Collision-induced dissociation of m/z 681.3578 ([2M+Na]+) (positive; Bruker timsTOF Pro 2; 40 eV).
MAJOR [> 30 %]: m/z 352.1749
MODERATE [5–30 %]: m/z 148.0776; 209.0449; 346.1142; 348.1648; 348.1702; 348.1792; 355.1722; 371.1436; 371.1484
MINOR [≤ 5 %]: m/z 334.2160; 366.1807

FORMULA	C17H23N5O2
SMILES	c1(-n2cccn2)ccc(NC(=O)N2CC(C)(C)OC(C)(C)C2)cn1
